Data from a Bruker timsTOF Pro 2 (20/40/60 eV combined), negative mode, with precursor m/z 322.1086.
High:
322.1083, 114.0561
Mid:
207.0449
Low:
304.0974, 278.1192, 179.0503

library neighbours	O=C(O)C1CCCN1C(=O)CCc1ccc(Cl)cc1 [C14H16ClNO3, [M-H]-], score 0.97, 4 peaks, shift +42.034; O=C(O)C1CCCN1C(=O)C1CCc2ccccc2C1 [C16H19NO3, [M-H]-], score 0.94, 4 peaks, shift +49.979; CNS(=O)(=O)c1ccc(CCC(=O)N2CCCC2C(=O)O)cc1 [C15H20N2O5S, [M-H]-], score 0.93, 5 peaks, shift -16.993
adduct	[M-H]-
candidate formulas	C19H17NO4 (+0.4 ppm), C8H19F2N3O8 (+5.7 ppm), C15H13N7O2 (+8.7 ppm); 52 CHNOPSFCl formulas within 10 ppm
formula	C19H17NO4
fragments	207.0449 C14H7O2-, 179.0503 C13H7O-, 114.0561 C5H8NO2-
smiles	O=C(Cc1cc2c(ccc3ccccc32)o1)NC1CC(C(=O)O)C1
